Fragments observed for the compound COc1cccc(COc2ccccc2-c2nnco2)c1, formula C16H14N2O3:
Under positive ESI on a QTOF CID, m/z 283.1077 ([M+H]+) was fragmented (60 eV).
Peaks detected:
S 30-100%: 77.039, 78.046, 91.054, 121.065
M 5-30%: 65.039, 106.042
W 0-5%: 105.033
CCS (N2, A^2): 159.5
